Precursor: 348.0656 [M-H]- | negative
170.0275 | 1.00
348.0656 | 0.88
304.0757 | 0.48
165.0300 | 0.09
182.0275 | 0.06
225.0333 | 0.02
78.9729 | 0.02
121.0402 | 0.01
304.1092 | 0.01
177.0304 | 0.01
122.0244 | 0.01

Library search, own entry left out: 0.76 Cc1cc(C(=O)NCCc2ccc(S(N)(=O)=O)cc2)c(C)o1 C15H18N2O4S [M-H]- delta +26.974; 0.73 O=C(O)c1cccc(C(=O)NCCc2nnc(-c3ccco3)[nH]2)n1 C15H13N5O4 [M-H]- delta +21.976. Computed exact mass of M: 349.0732. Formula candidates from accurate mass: C15H15N3O5S (-1.0 ppm), C13H9F2N7O3 (-1.8 ppm), C15H12F5NO3 (-2.5 ppm), C10H15F4N3O4S (+2.7 ppm), C8H18ClFN5O5P (+3.1 ppm); 49 CHNOPSFCl formulas within 5 ppm. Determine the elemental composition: C15H15N3O5S. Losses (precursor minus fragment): CO2 (carbon dioxide) to 304.0757. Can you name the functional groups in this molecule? carboxylic acid, amide, sulfonamide, benzene ring, pyridine. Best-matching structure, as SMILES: NS(=O)(=O)c1ccc(CCNC(=O)c2ccnc(C(=O)O)c2)cc1. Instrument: Orbitrap ID-X. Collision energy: NCE 20%.
